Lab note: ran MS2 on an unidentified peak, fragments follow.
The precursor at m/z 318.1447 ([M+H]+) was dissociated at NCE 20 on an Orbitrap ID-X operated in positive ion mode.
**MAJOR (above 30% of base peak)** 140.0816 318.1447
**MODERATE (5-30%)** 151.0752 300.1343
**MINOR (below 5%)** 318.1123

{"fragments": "300.1343 C16H18N3O3+; 151.0752 C9H11O2+; 140.0816 C6H10N3O+", "neutral_losses": "H2O (water) to 300.1343", "formula": "C16H19N3O4", "groups": "amide; methoxy; benzene ring; pyrimidine", "smiles": "O(C)c1cc(CC(=O)NCc2nc(=O)cc(C)[nH]2)ccc1OC"}
